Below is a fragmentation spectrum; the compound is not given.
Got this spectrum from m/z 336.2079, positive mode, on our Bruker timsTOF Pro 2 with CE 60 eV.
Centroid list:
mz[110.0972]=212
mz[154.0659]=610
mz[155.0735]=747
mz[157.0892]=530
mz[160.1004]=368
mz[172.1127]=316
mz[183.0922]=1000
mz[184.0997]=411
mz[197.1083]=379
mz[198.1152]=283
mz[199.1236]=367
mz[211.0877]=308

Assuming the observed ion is [M+H]+, M is 336.2079 - 1.0073 = 335.2006 Da.
Of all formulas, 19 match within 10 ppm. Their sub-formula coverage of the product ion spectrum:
C18H26FN3O2 -0.8 ppm, 58%
C21H25N3O +2.6 ppm, 100%
C11H26FN9S -2.9 ppm, 89%
C11H23F2N9O +3.8 ppm, 89%
C14H22FN9 +7.2 ppm, 100%
Spectrum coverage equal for C21H25N3O and C14H22FN9. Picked C21H25N3O, +2.6 ppm, RDBE 11.
Sub-formulas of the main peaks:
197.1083 C13H13N2+, loss of C8H13NO
184.0997 C12H12N2+, loss of C9H14NO
183.0922 C12H11N2+, loss of C9H15NO
155.0735 C11H9N+, loss of C10H17N2O
154.0659 C11H8N+, loss of C10H18N2O
Each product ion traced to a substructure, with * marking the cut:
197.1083 *c1cncc(-c2ccc(N(C)C)cc2)c1
155.0735 *c1ccc(-c2cncc(*)c2)cc1
154.0659 *c1ccc(-c2cncc(*)c2)cc1
Output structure CN(C)c1ccc(-c2cncc(C(=O)N3CCCC4(CC4)C3)c2)cc1, formula C21H25N3O.
